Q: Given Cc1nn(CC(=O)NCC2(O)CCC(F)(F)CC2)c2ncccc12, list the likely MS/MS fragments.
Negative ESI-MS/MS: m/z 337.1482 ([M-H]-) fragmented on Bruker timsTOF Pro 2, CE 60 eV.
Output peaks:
{"peak_list": [[132.056,100],[144.055,16],[144.058,15],[146.073,7],[93.045,6],[118.039,4]]}
Collision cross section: 178.8
